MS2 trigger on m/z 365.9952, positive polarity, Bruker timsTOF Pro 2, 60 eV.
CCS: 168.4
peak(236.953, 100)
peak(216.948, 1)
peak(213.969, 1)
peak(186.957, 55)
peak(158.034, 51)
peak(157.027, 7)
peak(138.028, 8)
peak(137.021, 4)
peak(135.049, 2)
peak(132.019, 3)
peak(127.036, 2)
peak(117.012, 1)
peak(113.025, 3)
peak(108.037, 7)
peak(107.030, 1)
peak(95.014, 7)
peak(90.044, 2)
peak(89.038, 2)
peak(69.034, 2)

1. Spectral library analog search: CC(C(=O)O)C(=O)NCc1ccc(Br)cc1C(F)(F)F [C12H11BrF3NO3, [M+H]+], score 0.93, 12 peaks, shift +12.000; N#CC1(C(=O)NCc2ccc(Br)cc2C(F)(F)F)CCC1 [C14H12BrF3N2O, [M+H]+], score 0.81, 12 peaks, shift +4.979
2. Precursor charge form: [M+H]+
3. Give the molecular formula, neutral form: C13H11BrF3NO3
4. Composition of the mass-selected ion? C13H12BrF3NO3+
5. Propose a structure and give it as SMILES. O=C(O)C1(C(=O)NCc2ccc(Br)cc2C(F)(F)F)CC1
